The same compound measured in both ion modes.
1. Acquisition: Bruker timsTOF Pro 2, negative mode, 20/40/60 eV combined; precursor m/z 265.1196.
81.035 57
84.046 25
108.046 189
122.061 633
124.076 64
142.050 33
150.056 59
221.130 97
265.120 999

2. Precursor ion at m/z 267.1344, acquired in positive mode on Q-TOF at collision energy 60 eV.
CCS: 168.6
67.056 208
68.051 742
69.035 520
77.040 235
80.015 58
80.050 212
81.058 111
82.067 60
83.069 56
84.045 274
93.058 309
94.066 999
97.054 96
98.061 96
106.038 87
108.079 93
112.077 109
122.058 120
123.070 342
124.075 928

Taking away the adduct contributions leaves 266.1269 from 265.1196 as [M-H]-, 266.1271 from 267.1344 as [M+H]+.
{"formula": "C13H18N2O4", "fragments": "from the [M-H]- precursor, 221.130 C12H17N2O2-, 150.056 C8H8NO2-, 124.076 C7H10NO-, 122.061 C7H8NO-, 108.046 C6H6NO-", "smiles": "Cc1nc(C2CC2)oc1C(=O)NC(C(=O)O)C(C)C"}
